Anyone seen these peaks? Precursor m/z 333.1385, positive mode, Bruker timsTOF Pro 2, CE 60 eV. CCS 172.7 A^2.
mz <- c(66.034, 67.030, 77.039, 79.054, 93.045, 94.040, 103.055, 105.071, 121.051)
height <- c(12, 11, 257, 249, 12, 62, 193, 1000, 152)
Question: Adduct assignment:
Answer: [M+H]+
Question: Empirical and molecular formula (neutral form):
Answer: C16H20N4O2S
Question: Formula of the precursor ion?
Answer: C16H21N4O2S+
Question: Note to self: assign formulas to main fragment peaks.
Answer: 105.071 C8H9+; 103.055 C8H7+; 94.040 C4H4N3+; 79.054 C6H7+; 77.039 C6H5+
Question: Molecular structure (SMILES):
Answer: Cc1cccc(CS(=O)(=O)Nc2nn(C(C)(C)C)cc2C#N)c1
